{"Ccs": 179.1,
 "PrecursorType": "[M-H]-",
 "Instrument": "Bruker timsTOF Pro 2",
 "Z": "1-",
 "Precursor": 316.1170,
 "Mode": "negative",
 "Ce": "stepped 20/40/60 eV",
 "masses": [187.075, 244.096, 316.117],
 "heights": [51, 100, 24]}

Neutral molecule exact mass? 317.1239
Formula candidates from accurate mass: C10H24FN3O3S2 (-0.1 ppm), C15H18F3NO3 (+1.3 ppm), C12H25ClFNO3S (+4.7 ppm); 46 CHNOPSFCl formulas within 10 ppm
Anyone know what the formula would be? C15H18F3NO3
Which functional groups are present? carboxylic acid, amide, benzene ring, trifluoromethyl
Name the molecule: 3-{N-methyl-1-[4-(1,1,1-trifluoro-2-methylpropan-2-yl)phenyl]formamido}propanoic acid
Connectivity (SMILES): CN(CCC(=O)O)C(=O)c1ccc(C(C)(C)C(F)(F)F)cc1
